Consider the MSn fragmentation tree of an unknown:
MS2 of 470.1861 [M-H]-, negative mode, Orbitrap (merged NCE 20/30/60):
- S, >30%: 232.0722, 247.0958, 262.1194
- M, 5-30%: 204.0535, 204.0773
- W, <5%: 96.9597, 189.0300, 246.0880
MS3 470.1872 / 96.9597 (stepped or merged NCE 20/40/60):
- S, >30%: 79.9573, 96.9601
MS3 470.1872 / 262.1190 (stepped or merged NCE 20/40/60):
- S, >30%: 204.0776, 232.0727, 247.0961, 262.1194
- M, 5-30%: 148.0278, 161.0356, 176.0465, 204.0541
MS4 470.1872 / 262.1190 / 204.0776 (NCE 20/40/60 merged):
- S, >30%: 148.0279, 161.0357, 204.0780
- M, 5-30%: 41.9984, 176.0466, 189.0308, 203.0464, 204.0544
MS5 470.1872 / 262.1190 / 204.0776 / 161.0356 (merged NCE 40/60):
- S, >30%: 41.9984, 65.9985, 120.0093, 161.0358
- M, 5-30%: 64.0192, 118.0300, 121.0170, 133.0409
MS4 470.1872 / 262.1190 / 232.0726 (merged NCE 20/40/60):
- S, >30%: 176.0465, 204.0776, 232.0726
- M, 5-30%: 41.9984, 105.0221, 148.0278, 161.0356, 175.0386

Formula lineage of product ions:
C23H28N5O4S-, minus C10H12N2OS gives C13H16N3O3-, minus C3H6O gives C10H10N3O2-, minus C2H5N gives C8H5N2O2-
C23H28N5O4S-, minus C10H12N2OS gives C13H16N3O3-, minus C2H6 gives C11H10N3O3-
Determine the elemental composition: C23H29N5O4S
Can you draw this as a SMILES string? c1c(OC)c(OC)cc2nc(CN(CC)C(=O)NCCN3CCc4sccc4C3)[nH]c(=O)c12
